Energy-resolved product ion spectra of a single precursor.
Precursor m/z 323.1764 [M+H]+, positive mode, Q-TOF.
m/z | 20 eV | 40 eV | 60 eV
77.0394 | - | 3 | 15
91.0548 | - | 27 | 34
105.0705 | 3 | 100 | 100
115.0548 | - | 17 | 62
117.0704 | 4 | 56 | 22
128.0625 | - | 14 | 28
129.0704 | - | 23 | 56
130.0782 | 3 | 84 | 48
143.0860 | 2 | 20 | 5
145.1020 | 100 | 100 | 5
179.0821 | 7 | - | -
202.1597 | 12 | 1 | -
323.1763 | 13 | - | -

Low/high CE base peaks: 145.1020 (C11H13+) / 105.0705 (C8H9+).
Formula	C20H22N2O2
Smiles	Cc1ccccc1C1CC(N(C(=O)c2ncccc2O)C2CC2)C1
